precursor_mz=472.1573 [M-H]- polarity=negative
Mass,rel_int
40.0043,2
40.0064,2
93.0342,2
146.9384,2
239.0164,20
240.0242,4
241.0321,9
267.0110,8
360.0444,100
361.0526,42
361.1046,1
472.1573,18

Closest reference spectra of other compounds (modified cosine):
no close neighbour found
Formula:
C28H27NO4S
Write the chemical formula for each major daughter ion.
361.0526 C21H13O4S-, 267.0110 C15H7O3S-, 241.0321 C14H9O2S-, 240.0242 C14H8O2S-, 239.0164 C14H7O2S-
Name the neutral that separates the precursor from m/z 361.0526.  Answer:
C7H13N
Equivalents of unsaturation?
16
Is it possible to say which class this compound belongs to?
Carbonyl compounds
Predicted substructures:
ketone; phenol; tertiary amine; benzene ring; piperidine; thiophene
Which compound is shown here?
raloxifene
Assigned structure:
O=C(c1ccc(OCCN2CCCCC2)cc1)c1c(-c2ccc(O)cc2)sc2cc(O)ccc12
MS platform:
Orbitrap ID-X
Collision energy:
NCE 45%
